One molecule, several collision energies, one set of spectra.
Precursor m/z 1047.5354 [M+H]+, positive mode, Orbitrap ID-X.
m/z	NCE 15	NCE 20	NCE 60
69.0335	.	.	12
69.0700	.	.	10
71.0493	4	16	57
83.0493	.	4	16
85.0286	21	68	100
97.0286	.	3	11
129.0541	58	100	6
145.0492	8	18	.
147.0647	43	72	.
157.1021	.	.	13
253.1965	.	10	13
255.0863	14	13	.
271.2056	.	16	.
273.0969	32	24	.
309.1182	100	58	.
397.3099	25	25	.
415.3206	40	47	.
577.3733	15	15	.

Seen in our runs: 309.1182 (C12H21O9+) tops the low-energy scan, 85.0286 (C4H5O2+) tops the high-energy scan.
Neutral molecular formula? C51H82O22. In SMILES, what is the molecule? C1CC(C)COC12OC1CC3C4CC=C5CC(OC6OC(CO)C(OC7OC(CO)C(O)C(OC8OC(CO)C(O)C(O)C8O)C7O)C(O)C6OC6OC(C)C(O)C(O)C6O)CCC5(C)C4CCC3(C)C1C2C. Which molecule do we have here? Zingiberen newsaponin.
